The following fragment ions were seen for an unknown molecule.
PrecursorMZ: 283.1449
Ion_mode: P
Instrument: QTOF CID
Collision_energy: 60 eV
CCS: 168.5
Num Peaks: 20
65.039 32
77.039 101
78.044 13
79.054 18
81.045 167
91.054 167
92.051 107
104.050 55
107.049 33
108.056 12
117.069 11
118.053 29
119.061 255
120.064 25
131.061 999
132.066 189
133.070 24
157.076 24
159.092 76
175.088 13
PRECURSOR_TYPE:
[M+H]+
Neutral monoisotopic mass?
282.1368
Parent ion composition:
C17H19N2O2+
Which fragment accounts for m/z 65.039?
C5H5+
What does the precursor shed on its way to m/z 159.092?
C7H8O2
Hallmark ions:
77.039 = phenyl
Elemental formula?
C17H18N2O2
How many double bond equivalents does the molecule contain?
10
Which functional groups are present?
alcohol, benzene ring, imidazole
Inferred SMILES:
c1cc(C)ccc1OCC(O)Cn1cnc2ccccc21
